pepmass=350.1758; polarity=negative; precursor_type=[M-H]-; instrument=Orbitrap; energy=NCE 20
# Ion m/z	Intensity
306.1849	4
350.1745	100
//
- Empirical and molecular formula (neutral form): C22H25NO3
- What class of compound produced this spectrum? Anilides
- What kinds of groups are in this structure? carboxylic acid, amide, benzene ring
- Write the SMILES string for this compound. CC1(C)CCC(C)(C)c2cc(C(=O)Nc3ccc(C(=O)O)cc3)ccc21
